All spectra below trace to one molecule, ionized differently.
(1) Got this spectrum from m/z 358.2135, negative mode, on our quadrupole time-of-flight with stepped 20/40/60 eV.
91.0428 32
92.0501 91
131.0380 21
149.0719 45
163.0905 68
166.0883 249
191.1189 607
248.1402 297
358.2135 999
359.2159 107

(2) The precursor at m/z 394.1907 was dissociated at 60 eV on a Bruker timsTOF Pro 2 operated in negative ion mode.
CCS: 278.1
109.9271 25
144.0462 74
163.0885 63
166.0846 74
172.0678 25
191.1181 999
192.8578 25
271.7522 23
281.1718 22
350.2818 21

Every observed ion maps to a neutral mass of 359.2208 from 358.2135 as [M-H]-, 359.2213 from 394.1907 as [M+Cl]-.
Question: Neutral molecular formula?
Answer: C20H29N3O3
Question: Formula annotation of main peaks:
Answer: from the [M+Cl]- precursor, 191.1181 C11H15N2O-, 163.0885 C9H11N2O-, 144.0462 C9H6NO-
Question: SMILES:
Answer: CCN(CC)C(=O)c1cccc(NC(=O)CNC(=O)C2CCCCC2)c1
Question: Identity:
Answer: 3-[2-(cyclohexylformamido)acetamido]-N,N-diethylbenzamide
